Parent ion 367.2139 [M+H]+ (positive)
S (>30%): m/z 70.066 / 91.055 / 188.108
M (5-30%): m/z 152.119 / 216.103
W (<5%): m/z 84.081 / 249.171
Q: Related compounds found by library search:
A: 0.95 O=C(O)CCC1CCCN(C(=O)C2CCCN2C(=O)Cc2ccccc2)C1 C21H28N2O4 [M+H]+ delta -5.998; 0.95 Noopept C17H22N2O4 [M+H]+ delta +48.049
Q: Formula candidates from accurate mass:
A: C19H31N2O3P (-1.7 ppm), C13H28ClFN8O (+2.1 ppm), C11H27FN10OS (-2.1 ppm), C21H26N4O2 (+2.9 ppm); 39 CHNOPSFCl formulas within 10 ppm
Q: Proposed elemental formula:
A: C21H26N4O2
Q: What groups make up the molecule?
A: amide, benzene ring, piperidine, pyrrolidine, pyrazole
Q: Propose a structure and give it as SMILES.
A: O=C(C1CCCN1C(=O)Cc1ccccc1)N1CCC(n2cccn2)CC1
Q: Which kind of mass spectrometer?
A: Bruker timsTOF Pro 2
Q: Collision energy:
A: 40 eV
Q: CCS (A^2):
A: 181.6
